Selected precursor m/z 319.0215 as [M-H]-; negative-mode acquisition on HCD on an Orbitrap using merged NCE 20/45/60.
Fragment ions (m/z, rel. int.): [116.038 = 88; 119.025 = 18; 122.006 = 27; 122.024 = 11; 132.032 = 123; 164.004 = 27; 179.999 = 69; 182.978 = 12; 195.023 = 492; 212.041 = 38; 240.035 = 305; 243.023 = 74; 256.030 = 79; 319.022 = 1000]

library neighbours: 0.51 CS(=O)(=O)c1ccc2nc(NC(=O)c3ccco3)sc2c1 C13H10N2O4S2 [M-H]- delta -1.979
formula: C14H12N2O3S2
fragments: 240.035 C13H8N2OS-
smiles: S(C)(=O)(=O)c1ccc(Nc2nc(-c3ccoc3)cs2)cc1
